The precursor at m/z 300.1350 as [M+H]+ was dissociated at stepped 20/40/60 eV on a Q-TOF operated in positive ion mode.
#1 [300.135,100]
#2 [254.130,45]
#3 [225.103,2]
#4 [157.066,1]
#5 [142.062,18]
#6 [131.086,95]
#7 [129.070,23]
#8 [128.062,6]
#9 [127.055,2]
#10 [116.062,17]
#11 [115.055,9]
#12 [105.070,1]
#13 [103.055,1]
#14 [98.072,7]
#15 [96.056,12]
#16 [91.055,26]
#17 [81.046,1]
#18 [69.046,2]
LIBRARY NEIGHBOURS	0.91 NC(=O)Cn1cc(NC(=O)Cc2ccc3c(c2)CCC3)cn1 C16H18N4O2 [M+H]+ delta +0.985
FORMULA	C16H17N3O3
DIAGNOSTIC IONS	91.055 = benzyl/tropylium
SMILES	O=C(O)Cn1cc(NC(=O)Cc2ccc3c(c2)CCC3)cn1
